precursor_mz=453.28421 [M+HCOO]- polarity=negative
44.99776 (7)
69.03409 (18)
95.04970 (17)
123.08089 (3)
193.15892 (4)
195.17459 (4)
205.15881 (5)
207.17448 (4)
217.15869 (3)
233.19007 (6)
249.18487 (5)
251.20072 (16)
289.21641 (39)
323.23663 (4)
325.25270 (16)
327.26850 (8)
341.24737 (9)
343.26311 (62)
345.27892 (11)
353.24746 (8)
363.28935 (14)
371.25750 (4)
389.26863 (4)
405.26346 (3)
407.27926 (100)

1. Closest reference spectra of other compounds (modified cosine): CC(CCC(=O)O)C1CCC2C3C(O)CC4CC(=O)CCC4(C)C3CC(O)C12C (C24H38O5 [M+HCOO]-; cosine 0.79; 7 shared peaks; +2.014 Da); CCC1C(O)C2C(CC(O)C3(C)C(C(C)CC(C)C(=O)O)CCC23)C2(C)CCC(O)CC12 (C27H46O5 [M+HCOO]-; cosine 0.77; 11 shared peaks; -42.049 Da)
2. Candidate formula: C24H40O5
3. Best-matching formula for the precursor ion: C25H41O7-
4. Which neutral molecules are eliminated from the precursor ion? CH2O2 (formic acid from the adduct) to 407.27926
5. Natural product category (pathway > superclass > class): Terpenoids; Steroids; Cholane steroids
6. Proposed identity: cholic acid
7. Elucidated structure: CC(CCC(=O)O)C1CCC2C3C(O)CC4CC(O)CCC4(C)C3CC(O)C12C
8. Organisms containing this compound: Homo sapiens, Caenorhabditis elegans
9. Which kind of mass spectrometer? Orbitrap ID-X
10. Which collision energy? 60% (normalized)
